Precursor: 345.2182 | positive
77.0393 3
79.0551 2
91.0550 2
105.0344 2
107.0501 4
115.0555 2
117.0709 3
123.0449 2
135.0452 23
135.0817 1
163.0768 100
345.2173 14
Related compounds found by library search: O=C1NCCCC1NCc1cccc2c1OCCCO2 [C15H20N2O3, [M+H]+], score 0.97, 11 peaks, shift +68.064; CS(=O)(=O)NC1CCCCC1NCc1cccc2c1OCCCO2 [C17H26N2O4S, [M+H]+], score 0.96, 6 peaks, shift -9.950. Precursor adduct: [M+H]+. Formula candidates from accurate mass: C20H28N2O3 (+2.7 ppm), C14H30F2N2O5 (-3.9 ppm), C13H25FN8O2 (+7.2 ppm); 27 CHNOPSFCl formulas within 10 ppm. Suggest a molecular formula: C20H28N2O3. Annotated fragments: 163.0768 C10H11O2+; 135.0452 C8H7O2+; 107.0501 C7H7O+. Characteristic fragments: 77.0393 = phenyl. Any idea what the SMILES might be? O=C(C1CCCC1)N1CCC(NCc2cccc3c2OCCCO3)C1. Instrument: Bruker timsTOF Pro 2. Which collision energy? 20/40/60 eV combined. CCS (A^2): 186.1.
